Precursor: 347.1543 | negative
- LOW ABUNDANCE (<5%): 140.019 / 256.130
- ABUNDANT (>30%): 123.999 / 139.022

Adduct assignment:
[M-H]-
Possible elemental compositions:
C14H28ClF3N2S (+0.6 ppm), C17H24N4O2S (-1.2 ppm), C11H27Cl2FN6O (+2.4 ppm), C25H20N2 (-3.1 ppm); 57 CHNOPSFCl formulas within 10 ppm
Assigned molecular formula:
C17H24N4O2S
Ion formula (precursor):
C17H23N4O2S-
Name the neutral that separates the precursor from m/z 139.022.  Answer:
C10H16N4O
Sum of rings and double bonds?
8
Report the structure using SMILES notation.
CCc1nc(C2CC(O)CN2CCOc2ccc(SC)cc2)n[nH]1
Chemical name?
(3R,5S)-5-(5-ethyl-1H-1,2,4-triazol-3-yl)-1-{2-[4-(methylsulfanyl)phenoxy]ethyl}pyrrolidin-3-ol
Instrument:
Bruker timsTOF Pro 2
Collision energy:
20 eV
CCS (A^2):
196.6
